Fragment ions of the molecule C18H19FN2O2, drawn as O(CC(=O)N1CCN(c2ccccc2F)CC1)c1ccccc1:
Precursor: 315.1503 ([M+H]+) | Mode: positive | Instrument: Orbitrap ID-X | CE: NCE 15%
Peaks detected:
179.098 : 26 <C10H12FN2+>; 181.113 : 33 <C10H14FN2+>; 193.113 : 34 <C11H14FN2+>; 204.102 : 27 <C12H14NO2+>; 272.108 : 94 <C16H15FNO2+>; 315.150 : 999 <C18H20FN2O2+>
